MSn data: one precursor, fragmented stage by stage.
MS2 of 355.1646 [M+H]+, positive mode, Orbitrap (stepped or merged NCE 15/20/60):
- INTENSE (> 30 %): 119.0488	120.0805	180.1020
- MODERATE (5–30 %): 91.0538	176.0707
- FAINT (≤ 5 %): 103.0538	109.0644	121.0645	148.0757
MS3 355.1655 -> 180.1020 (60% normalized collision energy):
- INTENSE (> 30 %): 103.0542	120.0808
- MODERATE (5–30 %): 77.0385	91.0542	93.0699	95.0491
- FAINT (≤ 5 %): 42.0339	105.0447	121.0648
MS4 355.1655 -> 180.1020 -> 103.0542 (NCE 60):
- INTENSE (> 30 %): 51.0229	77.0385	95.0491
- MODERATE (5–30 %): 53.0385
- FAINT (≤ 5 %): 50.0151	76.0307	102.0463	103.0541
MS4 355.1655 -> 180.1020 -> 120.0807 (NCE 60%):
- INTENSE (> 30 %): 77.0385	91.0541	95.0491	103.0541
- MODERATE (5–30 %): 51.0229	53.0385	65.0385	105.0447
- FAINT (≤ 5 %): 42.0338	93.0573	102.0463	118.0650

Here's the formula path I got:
C20H23N2O4+ -(C10H9NO2)-> C10H14NO2+ -(C2H7NO2)-> C8H7+
C20H23N2O4+ -(C10H9NO2)-> C10H14NO2+ -(C2H4O2)-> C8H10N+
formula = C20H22N2O4
smiles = COC(=O)C(Cc1ccccc1)NC(=O)CNC(=O)c1ccc(C)cc1
